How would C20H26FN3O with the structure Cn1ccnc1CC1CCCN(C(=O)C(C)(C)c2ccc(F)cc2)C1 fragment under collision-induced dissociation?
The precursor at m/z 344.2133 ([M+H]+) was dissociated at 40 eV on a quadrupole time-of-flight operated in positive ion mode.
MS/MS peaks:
109.0455:26[C7H6F+] 121.0765:2[C7H9N2+] 136.1000:3[C8H12N2+] 137.0766:100[C9H10F+] 163.1234:5[C10H15N2+] 180.1503:61 344.2145:40[C20H27FN3O+]
